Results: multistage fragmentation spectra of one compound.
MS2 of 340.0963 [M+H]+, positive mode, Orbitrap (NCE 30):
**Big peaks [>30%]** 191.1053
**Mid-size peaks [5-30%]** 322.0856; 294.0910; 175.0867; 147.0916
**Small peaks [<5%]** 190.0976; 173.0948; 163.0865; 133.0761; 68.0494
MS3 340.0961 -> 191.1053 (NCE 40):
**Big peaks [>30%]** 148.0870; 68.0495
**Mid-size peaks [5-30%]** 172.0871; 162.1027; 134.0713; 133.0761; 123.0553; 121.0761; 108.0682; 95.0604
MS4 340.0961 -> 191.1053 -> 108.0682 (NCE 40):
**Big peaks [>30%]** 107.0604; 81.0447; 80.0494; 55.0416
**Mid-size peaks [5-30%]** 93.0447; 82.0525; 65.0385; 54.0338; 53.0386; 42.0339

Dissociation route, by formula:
C14H18N3O5S+ -(C4H5O4S)-> C10H13N3O+ -(C4H5NO)-> C6H8N2+
Formula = C14H17N3O5S
Smiles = Cn1cc(C(=O)O)c(C2CCCN(S(=O)(=O)c3ccoc3)C2)n1
